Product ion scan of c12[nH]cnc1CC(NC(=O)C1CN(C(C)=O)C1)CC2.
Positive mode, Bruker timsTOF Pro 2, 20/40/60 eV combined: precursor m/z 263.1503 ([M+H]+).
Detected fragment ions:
263.1514; 999,
121.0770; 659,
94.0662; 155,
192.1140; 119,
150.1034; 96,
104.0506; 80,
77.0396; 65,
138.1035; 45,
119.0617; 44,
221.1404; 28
CCS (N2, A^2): 155.4
